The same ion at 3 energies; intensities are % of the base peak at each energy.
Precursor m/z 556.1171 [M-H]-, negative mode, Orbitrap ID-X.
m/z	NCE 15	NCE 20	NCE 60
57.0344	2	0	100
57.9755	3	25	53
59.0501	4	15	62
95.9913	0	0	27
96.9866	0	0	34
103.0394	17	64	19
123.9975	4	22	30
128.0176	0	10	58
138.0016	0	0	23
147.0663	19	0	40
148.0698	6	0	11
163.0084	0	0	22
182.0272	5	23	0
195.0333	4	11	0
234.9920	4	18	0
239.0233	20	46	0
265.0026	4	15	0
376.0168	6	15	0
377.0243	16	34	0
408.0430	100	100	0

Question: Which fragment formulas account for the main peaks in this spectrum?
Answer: 163.0084 C6H3N4S-; 147.0663 C6H11O4-; 138.0016 C6H4NOS-; 123.9975 C4H2N3S-; 103.0394 C4H7O3-; 96.9866 C3HN2S-; 95.9913 C4H2NS-; 59.0501 C3H7O-
Question: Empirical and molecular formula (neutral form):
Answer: C21H27N5O9S2
Question: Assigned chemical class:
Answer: Lactams / Beta lactams
Question: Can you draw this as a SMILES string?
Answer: COCC1=C(C(=O)OC(C)OC(=O)OC(C)C)N2C(=O)C(NC(=O)C(=NOC)c3csc(N)n3)C2SC1
Question: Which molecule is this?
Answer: cefpodoxime proxetil
